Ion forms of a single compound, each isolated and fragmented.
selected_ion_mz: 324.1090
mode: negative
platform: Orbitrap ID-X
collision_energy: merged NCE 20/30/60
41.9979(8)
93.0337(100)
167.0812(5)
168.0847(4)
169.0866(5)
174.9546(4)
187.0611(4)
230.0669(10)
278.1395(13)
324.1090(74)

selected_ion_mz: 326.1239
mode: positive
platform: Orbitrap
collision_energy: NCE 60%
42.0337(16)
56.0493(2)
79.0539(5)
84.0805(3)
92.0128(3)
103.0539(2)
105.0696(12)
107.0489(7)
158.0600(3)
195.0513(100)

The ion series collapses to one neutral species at 325.1163 from 324.1090 as [M-H]-; 325.1166 from 326.1239 as [M+H]+.
Q: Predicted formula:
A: C16H15N5O3
Q: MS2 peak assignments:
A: from the [M-H]- precursor, 230.0669 C10H8N5O2-, 93.0337 C6H5O-, 41.9979 CNO-
Q: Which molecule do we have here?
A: 6-methyl-3-(3-phenoxyazetidine-1-carbonyl)-1H,6H,7H-pyrazolo[4,3-d]pyrimidin-7-one
Q: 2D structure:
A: Cn1cnc2c(C(=O)N3CC(Oc4ccccc4)C3)[nH]nc2c1=O
